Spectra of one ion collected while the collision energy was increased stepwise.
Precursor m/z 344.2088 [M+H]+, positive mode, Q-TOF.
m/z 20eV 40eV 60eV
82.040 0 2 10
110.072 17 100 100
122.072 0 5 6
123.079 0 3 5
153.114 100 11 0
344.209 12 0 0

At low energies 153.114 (C7H13N4+) dominates the spectrum; 110.072 (C5H8N3+) does so at high energies.
1. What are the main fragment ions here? 153.114 C7H13N4+, 110.072 C5H8N3+, 82.040 C3H4N3+
2. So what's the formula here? C18H25N5O2
3. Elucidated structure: Cc1cccc(C)c1OCCNC(=O)N(C)Cc1nnc2n1CCC2
4. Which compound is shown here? 1-[2-(2,6-dimethylphenoxy)ethyl]-3-methyl-3-({5H,6H,7H-pyrrolo[2,1-c][1,2,4]triazol-3-yl}methyl)urea
